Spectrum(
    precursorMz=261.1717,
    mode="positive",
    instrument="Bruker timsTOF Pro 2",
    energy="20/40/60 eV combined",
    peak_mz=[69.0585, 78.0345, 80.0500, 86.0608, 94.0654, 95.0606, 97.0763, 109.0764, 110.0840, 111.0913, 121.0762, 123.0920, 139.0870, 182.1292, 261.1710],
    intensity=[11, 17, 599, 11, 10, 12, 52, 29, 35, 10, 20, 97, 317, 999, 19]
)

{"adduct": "[M+H]+", "neutral_mass": "260.1637", "precursor_ion": "C14H21N4O+", "fragments": "182.1292 C9H16N3O+; 139.0870 C7H11N2O+; 123.0920 C7H11N2+; 97.0763 C5H9N2+; 80.0500 C5H6N+", "formula": "C14H20N4O", "rdbe": "7", "groups": "tertiary amine, morpholine, pyrazole", "smiles": "Cc1n[nH]c(C)c1C1COCCN1Cc1cc[nH]c1", "name": "3-(3,5-dimethyl-1H-pyrazol-4-yl)-4-[(1H-pyrrol-3-yl)methyl]morpholine"}
